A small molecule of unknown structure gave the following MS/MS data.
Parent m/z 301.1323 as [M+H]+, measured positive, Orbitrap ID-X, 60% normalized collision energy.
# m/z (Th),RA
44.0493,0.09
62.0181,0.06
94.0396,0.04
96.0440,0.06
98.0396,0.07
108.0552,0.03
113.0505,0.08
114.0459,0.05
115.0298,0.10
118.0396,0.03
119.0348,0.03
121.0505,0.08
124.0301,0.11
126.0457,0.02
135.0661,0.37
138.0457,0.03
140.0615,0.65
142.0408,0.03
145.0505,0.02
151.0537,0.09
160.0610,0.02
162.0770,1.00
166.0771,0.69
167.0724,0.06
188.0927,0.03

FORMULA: C13H13FN8
GROUPS: aniline nitrogen, piperazine, imidazole, pyrimidine, aryl fluoride
SMILES: Fc1cnc(N2CCN(c3ncnc4nc[nH]c34)CC2)nc1
